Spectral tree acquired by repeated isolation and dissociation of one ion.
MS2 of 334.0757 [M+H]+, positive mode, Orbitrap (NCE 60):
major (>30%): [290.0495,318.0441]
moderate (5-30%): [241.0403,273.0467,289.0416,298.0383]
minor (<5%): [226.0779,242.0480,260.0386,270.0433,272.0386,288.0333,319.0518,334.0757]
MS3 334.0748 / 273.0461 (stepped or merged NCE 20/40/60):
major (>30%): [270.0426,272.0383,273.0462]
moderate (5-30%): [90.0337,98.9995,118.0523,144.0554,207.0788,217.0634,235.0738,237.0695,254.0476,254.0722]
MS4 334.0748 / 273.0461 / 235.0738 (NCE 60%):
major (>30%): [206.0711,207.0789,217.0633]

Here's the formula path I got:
C16H14ClFN3O2+, minus C2H5O2 gives C14H9ClFN3+
1. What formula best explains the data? C16H13ClFN3O2
2. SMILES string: COc1cc2ncnc(Nc3ccc(Cl)cc3F)c2cc1OC
